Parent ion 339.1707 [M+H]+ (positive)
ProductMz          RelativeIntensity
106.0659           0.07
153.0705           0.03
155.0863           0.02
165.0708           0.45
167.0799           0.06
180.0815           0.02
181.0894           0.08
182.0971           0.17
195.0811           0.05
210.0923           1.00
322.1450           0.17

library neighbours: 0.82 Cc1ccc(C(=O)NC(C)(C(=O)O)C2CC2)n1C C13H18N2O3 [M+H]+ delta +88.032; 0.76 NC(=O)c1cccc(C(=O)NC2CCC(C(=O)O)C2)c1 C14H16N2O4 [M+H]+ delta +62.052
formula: C20H22N2O3
precursor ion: C20H23N2O3+
rdbe: 11
smiles: NCc1ccc(-c2cccc(C(=O)NC3CCC(C(=O)O)C3)c2)cc1
instrument: Bruker timsTOF Pro 2
collision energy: 40 eV
ccs: 189.4
